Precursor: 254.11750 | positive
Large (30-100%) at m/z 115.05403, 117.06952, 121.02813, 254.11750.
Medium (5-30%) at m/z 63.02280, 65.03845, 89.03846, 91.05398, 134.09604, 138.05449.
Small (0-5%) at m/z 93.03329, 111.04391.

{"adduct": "[M+H]+", "neutral_mass": "253.1103", "formula": "C16H15NO2", "fragments": "121.02813 C7H5O2+, 117.06952 C9H9+, 115.05403 C9H7+", "smiles": "Oc1ccccc1C1=NC(Cc2ccccc2)CO1", "instrument": "Orbitrap ID-X, MSn scans merged into one pseudo-MS2", "collision_energy": "NCE 20/40/45/60 merged"}
